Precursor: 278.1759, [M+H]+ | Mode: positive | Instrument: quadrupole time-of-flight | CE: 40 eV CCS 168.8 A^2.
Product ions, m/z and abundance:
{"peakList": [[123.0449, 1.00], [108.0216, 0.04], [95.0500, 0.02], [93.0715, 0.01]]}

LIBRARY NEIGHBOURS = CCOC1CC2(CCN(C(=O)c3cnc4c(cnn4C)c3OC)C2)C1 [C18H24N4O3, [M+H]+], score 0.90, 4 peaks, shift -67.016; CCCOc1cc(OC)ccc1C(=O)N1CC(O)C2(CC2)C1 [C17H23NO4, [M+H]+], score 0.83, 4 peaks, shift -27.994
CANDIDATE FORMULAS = C16H23NO3 (+3.0 ppm), C11H24ClN5O (+6.1 ppm), C10H24N5O2P (+6.7 ppm), C9H20FN7O2 (+8.6 ppm), C13H27NO3S (-9.2 ppm); 9 CHNOPSFCl formulas within 10 ppm
FORMULA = C16H23NO3
GROUPS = amide, pyrrolidine, furan
SMILES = CCc1occc1C(=O)N1CCC(C2CCOCC2)C1
NAME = 1-(2-ethylfuran-3-carbonyl)-3-(oxan-4-yl)pyrrolidine
